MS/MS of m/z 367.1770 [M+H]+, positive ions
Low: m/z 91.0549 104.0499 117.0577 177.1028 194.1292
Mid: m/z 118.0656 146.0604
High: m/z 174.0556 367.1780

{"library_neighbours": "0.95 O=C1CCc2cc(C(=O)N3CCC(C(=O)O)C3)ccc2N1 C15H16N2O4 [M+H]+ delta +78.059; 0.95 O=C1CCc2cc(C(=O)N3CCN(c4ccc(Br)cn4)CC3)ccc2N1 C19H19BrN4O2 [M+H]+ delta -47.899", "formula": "C20H22N4O3", "diagnostic_ions": "91.0549 = benzyl/tropylium", "rdbe": "12", "name": "N-{[6-(morpholin-4-yl)pyridin-2-yl]methyl}-2-oxo-1,2,3,4-tetrahydroquinoline-6-carboxamide", "smiles": "c12ccc(C(=O)NCc3cccc(N4CCOCC4)n3)cc1CCC(=O)N2", "instrument": "Bruker timsTOF Pro 2", "collision_energy": "20/40/60 eV combined", "ccs": "195.0"}
